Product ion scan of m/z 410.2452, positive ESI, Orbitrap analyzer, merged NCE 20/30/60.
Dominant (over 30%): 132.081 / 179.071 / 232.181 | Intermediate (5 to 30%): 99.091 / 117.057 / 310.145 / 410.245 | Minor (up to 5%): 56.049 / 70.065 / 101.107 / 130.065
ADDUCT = [M+H]+
FRAGMENTS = 232.181 C14H22N3+; 179.071 C10H11O3+; 132.081 C9H10N+; 117.057 C8H7N+; 101.107 C5H13N2+; 99.091 C5H11N2+; 70.065 C4H8N+
FORMULA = C24H31N3O3
RDBE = 11
CLASS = Benzenoids > Benzene and substituted derivatives > Benzoic acids and derivatives
SMILES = Oc1cc(O)c(C(C)C)cc1C(=O)N1Cc2ccc(CN3CCN(C)CC3)cc2C1
NAME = Onalespib
